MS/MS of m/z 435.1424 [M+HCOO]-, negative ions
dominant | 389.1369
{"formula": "C20H18N6O3", "rdbe": "15", "smiles": "CCn1c(=O)[nH]c2cc(C(=O)Nc3cnn(Cc4cccnc4)c3)ccc2c1=O", "instrument": "Orbitrap ID-X", "collision_energy": "20% (normalized)"}
